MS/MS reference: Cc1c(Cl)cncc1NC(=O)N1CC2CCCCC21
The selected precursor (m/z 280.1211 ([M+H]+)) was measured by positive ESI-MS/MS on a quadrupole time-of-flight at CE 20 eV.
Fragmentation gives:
strong (>30%): 244.145 [C14H18N3O+] 169.017 [C7H6ClN2O+] 150.066 [C7H8N3O+]
medium (5-30%): 280.121 [C14H19ClN3O+] 215.118 [C13H15N2O+] 162.067 [C8H8N3O+] 112.112 [C7H14N+] 95.086 [C7H11+]
weak (<5%): 135.055 [C7H7N2O+] 110.097 [C7H12N+]
